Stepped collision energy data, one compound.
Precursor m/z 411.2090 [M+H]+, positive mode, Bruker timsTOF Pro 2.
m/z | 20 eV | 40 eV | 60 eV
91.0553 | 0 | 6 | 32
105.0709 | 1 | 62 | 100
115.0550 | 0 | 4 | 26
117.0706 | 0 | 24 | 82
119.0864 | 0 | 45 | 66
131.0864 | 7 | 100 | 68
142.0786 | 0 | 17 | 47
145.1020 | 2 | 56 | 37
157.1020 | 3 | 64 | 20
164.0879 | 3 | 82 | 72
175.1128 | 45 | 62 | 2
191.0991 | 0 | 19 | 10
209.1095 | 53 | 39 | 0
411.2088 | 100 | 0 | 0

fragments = 209.1095 C11H14FN2O+, 191.0991 C11H12FN2+, 164.0879 C10H11FN+
formula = C24H27FN2O3
smiles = C(=O)(NC1CCCN(c2ccccc2F)C1=O)C1(c2ccccc2C)CCOCC1
